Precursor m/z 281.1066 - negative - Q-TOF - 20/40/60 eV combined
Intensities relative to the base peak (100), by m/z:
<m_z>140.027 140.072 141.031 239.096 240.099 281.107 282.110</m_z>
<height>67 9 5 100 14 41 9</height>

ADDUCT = [M-H]-
NEUTRAL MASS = 282.1135
PRECURSOR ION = C14H18ClN2O2-
FRAGMENTS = 239.096 C12H16ClN2O-, 140.072 C7H10NO2-, 140.027 C7H7ClN-
NEUTRAL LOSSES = C2H2O (ketene) to 239.096
FORMULA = C14H19ClN2O2
RDBE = 6
NAME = N-(3-chloro-4-methylphenyl)-2-acetamido-3-methylbutanamide
SMILES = CC(=O)NC(C(=O)Nc1ccc(C)c(Cl)c1)C(C)C
